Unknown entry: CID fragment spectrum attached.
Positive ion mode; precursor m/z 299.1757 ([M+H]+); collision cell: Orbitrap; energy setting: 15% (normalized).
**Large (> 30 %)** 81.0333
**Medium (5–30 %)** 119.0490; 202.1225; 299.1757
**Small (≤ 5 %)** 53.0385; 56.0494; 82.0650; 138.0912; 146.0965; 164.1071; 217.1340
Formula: C18H22N2O2
Groups: amide, secondary amine, benzene ring, piperidine, furan
Smiles: C(NC1CCN(C(=O)c2ccc(C)cc2)CC1)c1ccco1
